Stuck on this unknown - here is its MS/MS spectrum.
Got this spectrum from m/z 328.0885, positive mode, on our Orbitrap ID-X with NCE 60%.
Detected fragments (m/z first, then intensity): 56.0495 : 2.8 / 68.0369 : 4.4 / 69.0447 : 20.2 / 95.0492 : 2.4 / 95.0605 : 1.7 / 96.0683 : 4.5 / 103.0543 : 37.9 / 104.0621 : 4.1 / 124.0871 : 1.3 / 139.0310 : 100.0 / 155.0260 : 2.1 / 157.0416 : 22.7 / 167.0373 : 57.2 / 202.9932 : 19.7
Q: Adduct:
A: [M+H]+
Q: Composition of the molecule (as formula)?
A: C14H18ClN3O2S
Q: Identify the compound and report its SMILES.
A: Cc1cc(S(=O)(=O)NCCCn2ccnc2)c(C)cc1Cl
